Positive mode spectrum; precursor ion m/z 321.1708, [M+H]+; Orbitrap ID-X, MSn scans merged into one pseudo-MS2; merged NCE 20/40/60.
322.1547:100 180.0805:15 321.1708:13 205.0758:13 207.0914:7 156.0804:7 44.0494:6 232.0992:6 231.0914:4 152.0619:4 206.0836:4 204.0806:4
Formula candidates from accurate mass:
C19H20N4O (-0.6 ppm), C19H28S2 (+0.9 ppm), C11H22ClFN8 (-1.5 ppm), C16H29FOS2 (-2.7 ppm), C12H17FN10 (+4.2 ppm); 15 CHNOPSFCl formulas within 5 ppm
Best-fit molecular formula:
C19H20N4O
Main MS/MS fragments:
232.0992 C16H12N2+, 231.0914 C16H11N2+, 207.0914 C14H11N2+, 206.0836 C14H10N2+, 205.0758 C14H9N2+, 204.0806 C15H10N+, 44.0494 C2H6N+
Assigned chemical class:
Piperidines / Phenylpiperidines
Identified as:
Niraparib
Give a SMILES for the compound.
NC(=O)c1cccc2cn(-c3ccc(C4CCCNC4)cc3)nc12
